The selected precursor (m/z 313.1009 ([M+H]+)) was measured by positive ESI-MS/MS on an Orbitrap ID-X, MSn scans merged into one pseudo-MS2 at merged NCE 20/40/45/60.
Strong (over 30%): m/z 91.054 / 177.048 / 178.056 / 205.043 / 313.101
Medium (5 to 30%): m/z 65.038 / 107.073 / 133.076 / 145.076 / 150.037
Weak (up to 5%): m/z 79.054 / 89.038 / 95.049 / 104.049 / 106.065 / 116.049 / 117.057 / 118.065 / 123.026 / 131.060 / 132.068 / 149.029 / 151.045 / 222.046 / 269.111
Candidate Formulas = C25H12 (-0.9 ppm), C17H16N2O2S (+1.2 ppm), C11H22Cl2N4S (-1.9 ppm), C22H13FO (-4.5 ppm); 28 CHNOPSFCl formulas within 5 ppm
Formula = C17H16N2O2S
Fragments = 269.111 C16H17N2S+; 205.043 C10H9N2OS+; 178.056 C9H10N2S+; 177.048 C9H9N2S+; 91.054 C7H7+; 89.038 C7H5+; 79.054 C6H7+
Neutral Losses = CO2 (carbon dioxide) to 269.111
Smiles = Cc1cc(C)c2c(N)c(C(=O)OCc3ccccc3)sc2n1
